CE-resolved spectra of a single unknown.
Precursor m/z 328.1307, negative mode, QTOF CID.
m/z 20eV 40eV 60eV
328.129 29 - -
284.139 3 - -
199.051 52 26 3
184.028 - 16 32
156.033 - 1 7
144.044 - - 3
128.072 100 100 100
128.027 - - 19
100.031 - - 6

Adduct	[M-H]-
Fragments	199.051 C11H7N2O2-, 184.028 C10H4N2O2-, 128.072 C6H10NO2-
Formula	C17H19N3O4
Smiles	O=C(O)C1CCCCN1C(=O)Cc1nn(C)c(=O)c2ccccc12
